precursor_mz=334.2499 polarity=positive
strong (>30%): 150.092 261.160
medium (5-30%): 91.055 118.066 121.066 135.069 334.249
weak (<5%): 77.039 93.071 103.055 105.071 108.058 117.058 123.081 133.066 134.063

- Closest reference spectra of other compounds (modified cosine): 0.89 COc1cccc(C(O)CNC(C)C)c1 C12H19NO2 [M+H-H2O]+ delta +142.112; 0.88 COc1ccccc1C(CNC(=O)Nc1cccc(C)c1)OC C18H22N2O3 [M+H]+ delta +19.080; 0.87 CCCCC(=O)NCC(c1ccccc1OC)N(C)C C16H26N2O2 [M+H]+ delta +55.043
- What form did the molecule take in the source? [M+H]+
- Monoisotopic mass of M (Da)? 333.2416
- Formula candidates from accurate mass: C17H36NO3P (-2.0 ppm), C18H36ClNO2 (-2.5 ppm), C19H31N3O2 (+3.0 ppm), C14H32ClN7 (+5.6 ppm), C16H35N3O2S (-7.1 ppm); 10 CHNOPSFCl formulas within 10 ppm
- State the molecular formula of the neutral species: C19H31N3O2
- Marker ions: 91.055 = benzyl/tropylium, 77.039 = phenyl
- Which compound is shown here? 3-cyclopentyl-1-[2-(diethylamino)-2-(3-methoxyphenyl)ethyl]urea
- Compound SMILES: CCN(CC)C(CNC(=O)NC1CCCC1)c1cccc(OC)c1
- Instrument: Bruker timsTOF Pro 2
- Energy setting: stepped 20/40/60 eV
- Collision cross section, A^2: 185.4
